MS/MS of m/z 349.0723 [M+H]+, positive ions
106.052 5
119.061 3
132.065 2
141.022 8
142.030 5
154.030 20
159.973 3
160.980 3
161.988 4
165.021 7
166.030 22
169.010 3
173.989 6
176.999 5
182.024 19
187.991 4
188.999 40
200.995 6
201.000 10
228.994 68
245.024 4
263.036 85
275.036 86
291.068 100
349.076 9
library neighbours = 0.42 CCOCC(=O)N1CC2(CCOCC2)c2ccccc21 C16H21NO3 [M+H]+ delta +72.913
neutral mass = 348.0644
candidate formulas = C14H18Cl2N2O4 (+1.9 ppm), C11H20ClF2N2O2PS (+3.0 ppm), C9H18ClFN4O5S (-5.8 ppm), C17H14ClFN2O3 (-7.7 ppm), C11H18ClFO9 (+7.7 ppm); 122 CHNOPSFCl formulas within 10 ppm
formula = C14H18Cl2N2O4
rdbe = 6
name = N-[2,6-dichloro-4-(2-ethoxyacetamido)phenyl]-2-ethoxyacetamide
smiles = CCOCC(=O)Nc1cc(Cl)c(NC(=O)COCC)c(Cl)c1
instrument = Bruker timsTOF Pro 2
collision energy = 20/40/60 eV combined
ccs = 184.5
